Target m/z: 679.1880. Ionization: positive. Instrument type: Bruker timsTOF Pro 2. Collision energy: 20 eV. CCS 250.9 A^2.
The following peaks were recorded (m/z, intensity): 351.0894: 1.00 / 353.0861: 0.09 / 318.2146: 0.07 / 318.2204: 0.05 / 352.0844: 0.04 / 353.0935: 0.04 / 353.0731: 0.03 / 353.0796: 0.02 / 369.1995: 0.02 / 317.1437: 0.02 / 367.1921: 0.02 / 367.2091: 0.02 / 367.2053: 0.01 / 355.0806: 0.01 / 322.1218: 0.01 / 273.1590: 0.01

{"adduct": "[2M+Na]+", "formula": "C16H16N4O2S"}
